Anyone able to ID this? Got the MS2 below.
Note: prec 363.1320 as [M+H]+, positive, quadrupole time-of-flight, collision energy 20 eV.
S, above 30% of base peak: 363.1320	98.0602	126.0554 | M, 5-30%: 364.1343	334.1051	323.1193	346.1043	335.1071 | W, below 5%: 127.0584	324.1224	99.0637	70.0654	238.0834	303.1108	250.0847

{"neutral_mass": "362.1242", "precursor_ion": "C19H18F3N2O2+", "fragments": "346.1043 C19H15F3NO2+; 334.1051 C18H15F3NO2+; 323.1193 C19H16FN2O2+; 126.0554 C6H8NO2+; 98.0602 C5H8NO+", "neutral_losses": "H3N (ammonia) to 346.1043", "formula": "C19H17F3N2O2", "rdbe": "11", "groups": "amide; lactam; benzene ring; trifluoromethyl", "smiles": "O=C1CCC(C(=O)Nc2ccc(-c3ccccc3)c(C(F)(F)F)c2)CN1", "name": "6-oxo-N-[2-(trifluoromethyl)-[1,1'-biphenyl]-4-yl]piperidine-3-carboxamide"}
